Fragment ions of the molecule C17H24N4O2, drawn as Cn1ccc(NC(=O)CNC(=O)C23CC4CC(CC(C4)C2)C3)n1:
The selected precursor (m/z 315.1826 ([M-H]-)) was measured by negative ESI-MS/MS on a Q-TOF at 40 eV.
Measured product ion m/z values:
mz,intensity
81.0343,292
96.0569,253
174.1284,126
218.1189,999
315.1839,283
CCS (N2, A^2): 187.2
